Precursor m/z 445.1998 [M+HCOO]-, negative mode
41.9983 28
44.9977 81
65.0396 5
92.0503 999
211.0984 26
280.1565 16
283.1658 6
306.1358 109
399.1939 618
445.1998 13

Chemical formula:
C23H24N6O
Which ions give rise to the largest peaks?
399.1939 C23H23N6O-, 306.1358 C17H16N5O-, 92.0503 C6H6N-
Annotated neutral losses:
CH2O2 (formic acid from the adduct) to 399.1939
Which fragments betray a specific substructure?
41.9983 = cyanate
Inferred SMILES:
O=C(Nc1ccccc1)N1CCC(Nc2nc(-c3cccnc3)nc3c2CCC3)C1
Instrument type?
Orbitrap ID-X, MSn scans merged into one pseudo-MS2
CE:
merged NCE 15/20/40/60
